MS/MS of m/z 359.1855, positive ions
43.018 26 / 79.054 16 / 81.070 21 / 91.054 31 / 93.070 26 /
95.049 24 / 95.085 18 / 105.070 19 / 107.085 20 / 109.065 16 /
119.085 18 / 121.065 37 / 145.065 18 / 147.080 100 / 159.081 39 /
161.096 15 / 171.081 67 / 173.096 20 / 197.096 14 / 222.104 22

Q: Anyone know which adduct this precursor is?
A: [M+H]+
Q: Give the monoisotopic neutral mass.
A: 358.1780
Q: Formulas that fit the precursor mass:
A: C21H26O5 (+0.6 ppm), C16H29F3O3S (-2.0 ppm), C13H30N2O7S (+2.4 ppm); 28 CHNOPSFCl formulas within 5 ppm
Q: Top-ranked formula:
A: C21H26O5
Q: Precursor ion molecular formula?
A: C21H27O5+
Q: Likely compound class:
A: Lipids and lipid-like molecules > Steroids and steroid derivatives > Hydroxysteroids
Q: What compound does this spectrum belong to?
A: prednisone
Q: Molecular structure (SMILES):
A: CC12C=CC(=O)C=C1CCC1C2C(=O)CC2(C)C1CCC2(O)C(=O)CO
Q: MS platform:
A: Orbitrap ID-X
Q: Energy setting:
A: 60% (normalized)
